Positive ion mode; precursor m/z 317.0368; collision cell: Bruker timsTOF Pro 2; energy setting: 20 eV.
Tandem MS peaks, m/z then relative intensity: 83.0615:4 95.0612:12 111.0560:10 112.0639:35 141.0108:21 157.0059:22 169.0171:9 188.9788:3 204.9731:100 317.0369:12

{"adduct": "[M+H]+", "formula": "C12H13ClN2O4S", "groups": "methoxy; sulfonamide; benzene ring; aryl chloride", "smiles": "COc1ccc(S(=O)(=O)NCCc2cnoc2)cc1Cl"}
